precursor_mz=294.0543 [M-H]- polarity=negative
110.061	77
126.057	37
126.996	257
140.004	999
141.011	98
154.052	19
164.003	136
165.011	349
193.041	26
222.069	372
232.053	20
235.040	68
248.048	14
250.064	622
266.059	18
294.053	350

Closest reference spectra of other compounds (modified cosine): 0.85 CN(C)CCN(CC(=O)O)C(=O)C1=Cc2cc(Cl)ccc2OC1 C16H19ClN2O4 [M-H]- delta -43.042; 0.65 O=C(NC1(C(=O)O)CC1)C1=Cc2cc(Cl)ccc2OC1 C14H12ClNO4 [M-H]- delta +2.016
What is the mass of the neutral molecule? 295.0611
Give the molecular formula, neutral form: C14H14ClNO4
Determine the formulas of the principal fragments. 250.064 C13H13ClNO2-, 222.069 C12H13ClNO-, 165.011 C9H6ClO-, 164.003 C9H5ClO-, 141.011 C7H6ClO-, 140.004 C7H5ClO-, 126.996 C6H4ClO-, 110.061 C6H8NO-
Which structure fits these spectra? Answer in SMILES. CC(C(=O)O)N(C)C(=O)C1=Cc2cc(Cl)ccc2OC1
MS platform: Bruker timsTOF Pro 2
Collision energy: 20 eV
CCS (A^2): 170.6
